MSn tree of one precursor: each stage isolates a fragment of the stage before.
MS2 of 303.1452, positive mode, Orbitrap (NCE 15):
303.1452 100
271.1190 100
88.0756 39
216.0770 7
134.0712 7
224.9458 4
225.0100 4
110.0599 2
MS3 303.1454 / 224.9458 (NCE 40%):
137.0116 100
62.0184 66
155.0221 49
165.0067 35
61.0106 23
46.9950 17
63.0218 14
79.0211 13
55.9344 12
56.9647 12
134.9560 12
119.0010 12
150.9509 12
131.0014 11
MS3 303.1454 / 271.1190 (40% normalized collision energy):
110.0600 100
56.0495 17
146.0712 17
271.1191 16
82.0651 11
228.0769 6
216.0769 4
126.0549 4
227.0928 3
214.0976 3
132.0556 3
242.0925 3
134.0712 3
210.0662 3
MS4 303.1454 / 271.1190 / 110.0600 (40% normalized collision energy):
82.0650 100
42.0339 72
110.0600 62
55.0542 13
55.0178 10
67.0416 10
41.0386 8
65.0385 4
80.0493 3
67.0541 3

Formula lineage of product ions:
C15H19N4O3+, minus CH4O gives C14H15N4O2+, minus C8H7N3O gives C6H8NO+
Adduct: [M+H]+
Formula: C15H18N4O3
Smiles: COCCN1CC(C(=O)Nc2ccc3[nH]ncc3c2)CC1=O
